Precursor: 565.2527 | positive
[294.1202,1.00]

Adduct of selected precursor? [2M+Na]+
Formula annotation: C15H17N3O2
Instrument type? Bruker timsTOF Pro 2
Energy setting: stepped 20/40/60 eV
Collision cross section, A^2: 225.4
